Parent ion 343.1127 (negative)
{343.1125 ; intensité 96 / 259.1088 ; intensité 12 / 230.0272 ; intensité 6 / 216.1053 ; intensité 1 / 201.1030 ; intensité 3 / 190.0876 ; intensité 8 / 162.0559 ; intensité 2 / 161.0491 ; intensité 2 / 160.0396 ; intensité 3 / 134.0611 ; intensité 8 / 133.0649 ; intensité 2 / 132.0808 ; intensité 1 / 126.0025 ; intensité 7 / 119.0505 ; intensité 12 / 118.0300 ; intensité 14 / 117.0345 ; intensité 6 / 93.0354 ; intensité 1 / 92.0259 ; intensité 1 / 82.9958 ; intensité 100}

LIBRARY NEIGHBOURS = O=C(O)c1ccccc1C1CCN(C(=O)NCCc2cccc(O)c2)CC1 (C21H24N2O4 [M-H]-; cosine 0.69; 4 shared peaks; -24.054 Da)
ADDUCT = [M-H]-
NEUTRAL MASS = 344.1195
CANDIDATE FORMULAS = C14H23ClF2O5 (-0.7 ppm), C18H20N2O3S (+1.5 ppm), C16H22F2N2S2 (+2.1 ppm); 82 CHNOPSFCl formulas within 10 ppm
FORMULA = C18H20N2O3S
FRAGMENTS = 259.1088 C14H15N2O3-; 190.0876 C11H12NO2-; 119.0505 C8H7O-; 118.0300 C7H4NO-; 82.9958 C4H3S-
SMILES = CC(NC(=O)c1cccs1)c1ccc(OCC(=O)NC2CC2)cc1
INSTRUMENT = Bruker timsTOF Pro 2
COLLISION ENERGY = 20/40/60 eV combined
CCS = 187.7
